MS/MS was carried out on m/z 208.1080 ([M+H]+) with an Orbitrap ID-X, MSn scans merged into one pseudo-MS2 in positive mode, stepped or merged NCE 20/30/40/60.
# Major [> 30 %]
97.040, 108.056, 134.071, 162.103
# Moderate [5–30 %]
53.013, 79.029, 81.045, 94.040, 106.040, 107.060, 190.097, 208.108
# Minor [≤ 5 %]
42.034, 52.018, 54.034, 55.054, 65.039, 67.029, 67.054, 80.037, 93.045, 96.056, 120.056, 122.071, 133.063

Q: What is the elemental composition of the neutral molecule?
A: C10H13N3O2
Q: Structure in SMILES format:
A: O=C(O)C1CCCN(c2ncccn2)C1
